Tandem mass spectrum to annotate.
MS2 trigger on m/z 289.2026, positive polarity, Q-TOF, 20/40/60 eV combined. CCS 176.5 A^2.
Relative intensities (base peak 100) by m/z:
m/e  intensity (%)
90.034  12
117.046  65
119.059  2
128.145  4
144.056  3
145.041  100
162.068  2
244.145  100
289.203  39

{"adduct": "[M+H]+", "precursor_ion": "C16H25N4O+", "formula": "C16H24N4O", "rdbe": "7", "name": "N-[1-(dimethylamino)-4-methylpentan-2-yl]imidazo[1,2-a]pyridine-6-carboxamide", "smiles": "CC(C)CC(CN(C)C)NC(=O)c1ccc2nccn2c1"}
